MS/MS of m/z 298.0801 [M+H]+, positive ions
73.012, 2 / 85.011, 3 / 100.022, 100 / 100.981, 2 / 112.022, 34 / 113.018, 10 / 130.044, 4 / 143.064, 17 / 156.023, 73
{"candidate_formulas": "C11H15N5OS2 (+3.4 ppm), C11H15F3NO3P (-4.5 ppm), C5H15ClF3N7S (-7.4 ppm), C8H16F4NO4P (-8.4 ppm), C19H8FN3 (+8.7 ppm); 45 CHNOPSFCl formulas within 10 ppm", "formula": "C11H15N5OS2", "precursor_ion": "C11H16N5OS2+", "groups": "urea, thiazole", "smiles": "CCc1nnc(NC(=O)N(C)Cc2scnc2C)s1", "instrument": "Bruker timsTOF Pro 2", "collision_energy": "40 eV", "ccs": "171.3"}
